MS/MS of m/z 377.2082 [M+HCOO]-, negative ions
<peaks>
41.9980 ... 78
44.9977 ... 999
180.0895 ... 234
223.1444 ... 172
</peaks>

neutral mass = 332.2100
formula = C19H28N2O3
rdbe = 7
smiles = c1(COC(=O)NC(C(=O)NC2CCCCC2)C(C)C)ccccc1
name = benzyl 1-[(cyclohexylamino)carbonyl]-2-methylpropylcarbamate
instrument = Orbitrap ID-X
collision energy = NCE 60
